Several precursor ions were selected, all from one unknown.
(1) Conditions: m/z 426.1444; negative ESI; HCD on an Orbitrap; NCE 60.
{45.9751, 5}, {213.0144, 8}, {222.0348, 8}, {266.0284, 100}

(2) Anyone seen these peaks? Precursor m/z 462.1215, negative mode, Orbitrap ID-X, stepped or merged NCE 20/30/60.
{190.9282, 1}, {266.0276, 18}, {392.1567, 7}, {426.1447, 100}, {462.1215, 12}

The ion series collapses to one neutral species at 427.1517 from 426.1444 as [M-H]-; 427.1521 from 462.1215 as [M+Cl]-.
- Which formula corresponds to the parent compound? C18H23F6N3S
- MS2 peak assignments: from the [M+Cl]- precursor, 426.1447 C18H22F6N3S-
- Resolved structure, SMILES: CN(C)C1CCCCC1NC(=S)NCc1cc(C(F)(F)F)cc(C(F)(F)F)c1
